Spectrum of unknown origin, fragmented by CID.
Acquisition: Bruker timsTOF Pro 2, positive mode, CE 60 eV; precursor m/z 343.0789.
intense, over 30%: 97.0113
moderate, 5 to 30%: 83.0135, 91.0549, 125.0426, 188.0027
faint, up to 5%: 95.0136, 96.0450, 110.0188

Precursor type [M+H]+; M(neutral) = 343.0789 - 1.0073 = 342.0716 Da.
109 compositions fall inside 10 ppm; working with C14H18N2O4S2 (+2.4 ppm; RDBE 7).
What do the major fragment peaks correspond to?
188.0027 C6H6NO4S+, loss of C8H13NS
125.0426 C7H9S+, loss of C7H10N2O4S
97.0113 C5H5S+, loss of C9H14N2O4S
Conclusion: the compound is CNS(=O)(=O)c1cc(C(=O)N(C)C(C)Cc2cccs2)co1, formula C14H18N2O4S2.
